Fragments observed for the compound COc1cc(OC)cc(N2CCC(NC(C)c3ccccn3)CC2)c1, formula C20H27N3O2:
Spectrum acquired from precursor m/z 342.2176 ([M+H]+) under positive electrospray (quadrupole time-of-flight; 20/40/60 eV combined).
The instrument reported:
Big peaks (>30%):
220.134 342.218
Mid-size peaks (5-30%):
166.087 192.102 178.087 205.110
